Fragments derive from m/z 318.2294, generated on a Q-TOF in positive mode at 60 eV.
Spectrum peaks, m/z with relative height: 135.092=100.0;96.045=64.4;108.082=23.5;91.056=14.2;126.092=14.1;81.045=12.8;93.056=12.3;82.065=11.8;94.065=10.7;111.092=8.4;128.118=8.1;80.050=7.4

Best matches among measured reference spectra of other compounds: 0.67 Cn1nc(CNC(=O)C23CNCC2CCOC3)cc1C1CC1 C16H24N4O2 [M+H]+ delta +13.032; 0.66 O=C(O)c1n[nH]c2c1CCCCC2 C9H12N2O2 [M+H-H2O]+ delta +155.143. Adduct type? [M+H]+. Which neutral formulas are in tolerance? C17H27N5O (+1.8 ppm), C17H35NS2 (+3.3 ppm), C12H27F4N5 (+5.9 ppm), C14H31N5OS (-8.9 ppm); 8 CHNOPSFCl formulas within 10 ppm. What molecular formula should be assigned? C17H27N5O. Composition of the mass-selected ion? C17H28N5O+. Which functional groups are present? amide, secondary amine, tertiary amine, piperazine, pyrrolidine, pyrazole. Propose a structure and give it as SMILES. CC1CCc2n[nH]cc2C1C(=O)N1CCC(N2CCNCC2)C1.
